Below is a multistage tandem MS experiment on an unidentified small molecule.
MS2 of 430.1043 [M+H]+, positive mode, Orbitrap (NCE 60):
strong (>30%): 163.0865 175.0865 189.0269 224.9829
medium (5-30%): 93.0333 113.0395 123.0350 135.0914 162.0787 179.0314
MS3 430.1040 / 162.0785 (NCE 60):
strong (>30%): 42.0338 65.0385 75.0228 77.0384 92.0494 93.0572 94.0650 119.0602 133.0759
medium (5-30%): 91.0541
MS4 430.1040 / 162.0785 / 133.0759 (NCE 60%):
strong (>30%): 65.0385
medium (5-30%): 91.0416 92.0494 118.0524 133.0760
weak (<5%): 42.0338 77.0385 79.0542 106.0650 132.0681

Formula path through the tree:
C18H19F3N3O4S+, minus C9H9F3NO3S gives C9H10N2O+, minus CHO gives C8H9N2+
Q: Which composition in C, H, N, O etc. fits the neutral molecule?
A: C18H18F3N3O4S
Q: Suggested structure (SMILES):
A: Cc1nn(CCNS(=O)(=O)c2ccc(OC(F)(F)F)cc2)c(C)c1-c1ccco1
